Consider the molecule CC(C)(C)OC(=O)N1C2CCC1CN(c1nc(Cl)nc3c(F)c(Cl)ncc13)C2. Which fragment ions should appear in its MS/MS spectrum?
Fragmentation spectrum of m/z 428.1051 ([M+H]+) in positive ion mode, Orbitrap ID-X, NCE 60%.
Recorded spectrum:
peak 44.0495 4; peak 55.0542 10; peak 79.0541 5; peak 80.0493 2; peak 82.0650 14
peak 96.0807 6; peak 211.0181 2; peak 217.9683 7; peak 225.0337 3; peak 232.9790 4
peak 246.9946 14; peak 249.0334 2; peak 265.0647 6; peak 285.0103 4; peak 292.0757 100
peak 328.0524 27
